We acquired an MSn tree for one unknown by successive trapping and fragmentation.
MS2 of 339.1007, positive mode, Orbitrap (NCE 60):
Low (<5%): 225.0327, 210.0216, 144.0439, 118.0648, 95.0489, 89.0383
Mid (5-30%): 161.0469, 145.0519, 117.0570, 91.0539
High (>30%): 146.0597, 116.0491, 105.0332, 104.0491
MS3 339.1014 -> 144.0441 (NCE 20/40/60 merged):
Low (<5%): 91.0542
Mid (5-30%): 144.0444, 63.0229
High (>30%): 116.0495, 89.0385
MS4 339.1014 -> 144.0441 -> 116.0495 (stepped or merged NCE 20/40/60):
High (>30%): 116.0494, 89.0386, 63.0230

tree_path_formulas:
C15H19N2O5S+ -(C6H13NO4S)-> C9H6NO+ -(CO)-> C8H6N+
Selected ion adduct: [M+H]+
Neutral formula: C15H18N2O5S
Any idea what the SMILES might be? COC(=O)C(NS(=O)(=O)c1cnc(-c2ccccc2)o1)C(C)C
Structure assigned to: methyl (2S)-3-methyl-2-(2-phenyl-1,3-oxazole-5-sulfonamido)butanoate
